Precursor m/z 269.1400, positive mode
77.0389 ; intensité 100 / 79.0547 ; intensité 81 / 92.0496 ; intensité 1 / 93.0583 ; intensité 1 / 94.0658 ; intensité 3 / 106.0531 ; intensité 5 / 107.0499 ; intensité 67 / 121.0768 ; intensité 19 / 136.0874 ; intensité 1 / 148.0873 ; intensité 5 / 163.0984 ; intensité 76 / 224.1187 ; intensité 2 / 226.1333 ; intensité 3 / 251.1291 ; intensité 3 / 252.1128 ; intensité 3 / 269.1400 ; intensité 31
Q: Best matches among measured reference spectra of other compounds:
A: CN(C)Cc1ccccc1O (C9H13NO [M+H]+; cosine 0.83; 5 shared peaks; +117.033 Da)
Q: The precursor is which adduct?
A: [M+H-NH3]+
Q: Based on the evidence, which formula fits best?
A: C15H19N5O
Q: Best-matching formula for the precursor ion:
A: C15H17N4O+
Q: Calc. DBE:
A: 9
Q: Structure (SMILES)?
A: CN(C)c1ccc(-c2noc(C3CC(N)C4CC34)n2)nc1
Q: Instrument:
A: Bruker timsTOF Pro 2
Q: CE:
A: stepped 20/40/60 eV
Q: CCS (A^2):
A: 164.8
